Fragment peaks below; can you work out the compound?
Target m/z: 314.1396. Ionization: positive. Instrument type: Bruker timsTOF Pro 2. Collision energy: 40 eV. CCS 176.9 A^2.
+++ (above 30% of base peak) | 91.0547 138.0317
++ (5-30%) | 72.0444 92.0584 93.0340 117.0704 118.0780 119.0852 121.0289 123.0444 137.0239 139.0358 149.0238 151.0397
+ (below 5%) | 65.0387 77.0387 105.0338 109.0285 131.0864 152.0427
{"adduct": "[M+H]+", "formula": "C18H19NO4", "rdbe": "10", "groups": "amide; benzene ring", "smiles": "O1COc2ccc(OCC(=O)NCC(C)c3ccccc3)cc21", "name": "2-(1,3-dioxaindan-5-yloxy)-N-(2-phenylpropyl)acetamide"}
